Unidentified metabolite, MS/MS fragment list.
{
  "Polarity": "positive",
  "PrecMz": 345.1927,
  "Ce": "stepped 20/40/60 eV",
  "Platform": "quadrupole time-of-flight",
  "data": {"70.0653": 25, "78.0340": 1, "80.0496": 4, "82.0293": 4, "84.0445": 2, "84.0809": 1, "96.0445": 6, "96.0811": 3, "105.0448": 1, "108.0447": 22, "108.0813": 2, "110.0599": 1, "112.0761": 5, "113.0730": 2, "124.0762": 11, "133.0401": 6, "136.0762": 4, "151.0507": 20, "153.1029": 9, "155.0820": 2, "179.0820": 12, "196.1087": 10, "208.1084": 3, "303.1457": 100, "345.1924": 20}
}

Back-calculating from [M+H]+, 345.1927 - 1.0073 yields a neutral mass of 344.1854 Da.
Tolerance 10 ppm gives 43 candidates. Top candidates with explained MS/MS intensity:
C18H24N4O3 +1.7 ppm, 99%
C12H25N8O2P +4.7 ppm, 99%
C11H21FN10O2 +6.2 ppm, 99%
Tied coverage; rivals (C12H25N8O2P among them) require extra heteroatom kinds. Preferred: C18H24N4O3, +1.7 ppm, RDBE 9.
Fragment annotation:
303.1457 C15H19N4O3+, loss of propene (C3H6)
196.1087 C9H14N3O2+, loss of C9H11NO
179.0820 C9H11N2O2+, loss of C9H14N2O
151.0507 C7H7N2O2+, loss of C11H18N2O
124.0762 C7H10NO+, loss of C11H15N3O2
108.0447 C6H6NO+, loss of C12H19N3O2
70.0653 C4H8N+, loss of C14H17N3O3; pyrrolinium (proline/pyrrolidine immonium)
Fragment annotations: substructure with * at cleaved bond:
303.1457 *Oc1ccc(CNC(=O)N2CCCC2c2cc(C)no2)cn1
196.1087 *NC(=O)N1CCCC1c1cc(C)no1
179.0820 *C(=O)N1CCCC1c1cc(C)no1
151.0507 *Oc1ccc(CNC(*)=O)cn1
Verdict: 2-(3-methyl-1,2-oxazol-5-yl)-N-{[6-(propan-2-yloxy)pyridin-3-yl]methyl}pyrrolidine-1-carboxamide, formula C18H24N4O3, SMILES CC(C)Oc1ccc(CNC(=O)N2CCCC2c2cc(C)no2)cn1.
